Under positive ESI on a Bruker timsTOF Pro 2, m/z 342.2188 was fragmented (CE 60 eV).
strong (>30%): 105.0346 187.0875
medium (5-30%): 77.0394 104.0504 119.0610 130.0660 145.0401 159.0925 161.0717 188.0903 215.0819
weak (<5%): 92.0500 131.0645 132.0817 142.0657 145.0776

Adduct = [M+H]+
Fragments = 215.0819 C12H11N2O2+, 187.0875 C11H11N2O+, 145.0401 C8H5N2O+, 119.0610 C7H7N2+, 77.0394 C6H5+
Diagnostic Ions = 77.0394 = phenyl
Formula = C20H27N3O2
Smiles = CC1CCC(C)(NC(=O)CCCc2nnc(-c3ccccc3)o2)CC1
